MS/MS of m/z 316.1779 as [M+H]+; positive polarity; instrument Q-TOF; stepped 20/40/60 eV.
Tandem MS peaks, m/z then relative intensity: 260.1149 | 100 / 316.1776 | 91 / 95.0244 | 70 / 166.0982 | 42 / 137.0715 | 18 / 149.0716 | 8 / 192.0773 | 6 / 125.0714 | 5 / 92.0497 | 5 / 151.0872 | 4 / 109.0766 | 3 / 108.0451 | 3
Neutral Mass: 315.1695
Precursor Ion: C16H22N5O2+
Fragments: 260.1149 C12H14N5O2+; 192.0773 C9H10N3O2+; 166.0982 C8H12N3O+; 149.0716 C8H9N2O+; 137.0715 C7H9N2O+; 125.0714 C6H9N2O+; 95.0244 C4H3N2O+; 92.0497 C6H6N+
Neutral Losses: C4H8 (butene) to 260.1149
Formula: C16H21N5O2
Rdbe: 9
Groups: amide, pyrazole, pyrimidine
Smiles: Cn1cnc2c(c1=O)CCN(C(=O)c1cnn(C(C)(C)C)c1)C2
